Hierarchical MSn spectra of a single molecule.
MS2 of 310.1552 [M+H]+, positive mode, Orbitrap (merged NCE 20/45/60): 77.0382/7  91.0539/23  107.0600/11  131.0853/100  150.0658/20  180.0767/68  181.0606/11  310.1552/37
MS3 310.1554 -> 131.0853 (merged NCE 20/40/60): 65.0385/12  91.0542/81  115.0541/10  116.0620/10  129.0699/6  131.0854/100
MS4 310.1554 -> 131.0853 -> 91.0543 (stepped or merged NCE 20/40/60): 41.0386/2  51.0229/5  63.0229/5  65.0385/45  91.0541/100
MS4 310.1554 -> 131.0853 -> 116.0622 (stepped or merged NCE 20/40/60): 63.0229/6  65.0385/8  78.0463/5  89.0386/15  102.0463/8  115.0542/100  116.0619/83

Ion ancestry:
C18H20N3O2+ -(C8H9N3O2)-> C10H11+ -(C3H4)-> C7H7+
C18H20N3O2+ -(C8H9N3O2)-> C10H11+ -(CH3)-> C9H8+
Q: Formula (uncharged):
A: C18H19N3O2
Q: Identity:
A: N-(1,2,3,4-tetrahydronaphthalen-1-yl)-5H,7H,8H-pyrano[4,3-c]pyridazine-3-carboxamide
Q: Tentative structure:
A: O=C(NC1CCCc2ccccc21)c1cc2c(nn1)CCOC2
